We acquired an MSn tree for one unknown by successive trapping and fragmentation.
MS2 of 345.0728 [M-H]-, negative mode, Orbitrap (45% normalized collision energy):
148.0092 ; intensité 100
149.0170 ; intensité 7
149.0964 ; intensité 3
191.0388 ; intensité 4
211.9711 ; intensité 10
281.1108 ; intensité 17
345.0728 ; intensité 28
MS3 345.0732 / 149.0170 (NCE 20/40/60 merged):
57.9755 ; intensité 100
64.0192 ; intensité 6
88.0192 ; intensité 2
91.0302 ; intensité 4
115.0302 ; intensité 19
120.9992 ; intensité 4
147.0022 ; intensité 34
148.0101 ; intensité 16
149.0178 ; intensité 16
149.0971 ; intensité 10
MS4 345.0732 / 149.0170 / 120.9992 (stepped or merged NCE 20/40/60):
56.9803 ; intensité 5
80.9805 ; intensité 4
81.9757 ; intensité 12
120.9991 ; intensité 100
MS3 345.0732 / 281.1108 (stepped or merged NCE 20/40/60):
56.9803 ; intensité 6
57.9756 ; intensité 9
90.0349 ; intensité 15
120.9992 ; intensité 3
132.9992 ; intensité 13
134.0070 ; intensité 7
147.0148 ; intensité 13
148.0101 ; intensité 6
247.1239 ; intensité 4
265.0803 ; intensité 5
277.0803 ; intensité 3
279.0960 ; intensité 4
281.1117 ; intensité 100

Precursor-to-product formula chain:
C17H17N2O2S2-, minus C10H12O2S gives C7H5N2S-, minus CH2N gives C6H3NS-
{"formula": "C17H18N2O2S2", "smiles": "Cc1cc(C)c(C)c(S(=O)(=O)Nc2ccc3ncsc3c2)c1C"}
